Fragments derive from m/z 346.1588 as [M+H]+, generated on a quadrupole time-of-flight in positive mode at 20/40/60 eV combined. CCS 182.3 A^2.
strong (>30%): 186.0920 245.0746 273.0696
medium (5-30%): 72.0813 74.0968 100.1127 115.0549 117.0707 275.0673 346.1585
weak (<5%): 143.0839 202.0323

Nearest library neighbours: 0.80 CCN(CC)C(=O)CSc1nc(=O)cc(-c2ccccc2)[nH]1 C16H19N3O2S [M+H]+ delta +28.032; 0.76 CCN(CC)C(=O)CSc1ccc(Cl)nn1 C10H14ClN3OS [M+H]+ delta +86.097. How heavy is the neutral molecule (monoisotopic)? 345.1511. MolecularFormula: C18H23N3O2S. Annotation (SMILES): C(=O)(C(C)Sc1nc(=O)c(C)c(-c2ccccc2)[nH]1)N(C)C(C)C.
